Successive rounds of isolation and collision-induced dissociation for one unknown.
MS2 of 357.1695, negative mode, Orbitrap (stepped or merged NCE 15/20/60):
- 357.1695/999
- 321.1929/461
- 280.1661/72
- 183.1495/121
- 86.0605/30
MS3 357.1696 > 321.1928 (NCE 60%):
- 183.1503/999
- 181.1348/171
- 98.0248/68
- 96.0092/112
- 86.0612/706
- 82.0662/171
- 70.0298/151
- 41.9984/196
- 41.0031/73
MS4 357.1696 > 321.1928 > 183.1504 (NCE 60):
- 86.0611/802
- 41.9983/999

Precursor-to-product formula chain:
C16H26ClN4O3- -(ClH)-> C16H25N4O3- -(C6H6N2O2)-> C10H19N2O-
ADDUCT: [M+Cl]-
FORMULA: C16H26N4O3
SMILES: O=C(Nc1c(C)noc1C)N1CCCC(CNC(=O)C(C)C)C1
NAME: N-(3,5-dimethyl-1,2-oxazol-4-yl)-3-[(2-methylpropanamido)methyl]piperidine-1-carboxamide
